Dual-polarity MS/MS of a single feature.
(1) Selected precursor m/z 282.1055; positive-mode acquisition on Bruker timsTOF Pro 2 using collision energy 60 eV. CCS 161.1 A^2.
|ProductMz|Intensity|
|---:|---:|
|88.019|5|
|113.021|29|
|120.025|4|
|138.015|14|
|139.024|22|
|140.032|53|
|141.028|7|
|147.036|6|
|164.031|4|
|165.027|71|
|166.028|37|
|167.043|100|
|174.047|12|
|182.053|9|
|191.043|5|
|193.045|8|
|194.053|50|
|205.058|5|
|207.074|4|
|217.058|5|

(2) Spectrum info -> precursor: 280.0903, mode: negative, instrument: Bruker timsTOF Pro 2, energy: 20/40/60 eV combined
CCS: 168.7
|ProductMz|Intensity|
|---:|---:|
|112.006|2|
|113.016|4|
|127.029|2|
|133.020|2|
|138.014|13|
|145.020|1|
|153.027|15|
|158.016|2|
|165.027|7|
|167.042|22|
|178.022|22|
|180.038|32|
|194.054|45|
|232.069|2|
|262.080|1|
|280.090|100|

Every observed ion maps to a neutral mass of 281.0982 from 282.1055 as [M+H]+; 281.0976 from 280.0903 as [M-H]-.
Q: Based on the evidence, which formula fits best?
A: C13H13F2N3O2
Q: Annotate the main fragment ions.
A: from the [M-H]- precursor, 194.054 C9H6F2N3-, 180.038 C8H4F2N3-, 178.022 C8H2F2N3-, 167.042 C8H5F2N2-, 165.027 C8H3F2N2-
Q: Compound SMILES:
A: OC1(CNc2ncnc3cc(F)c(F)cc23)CCOC1
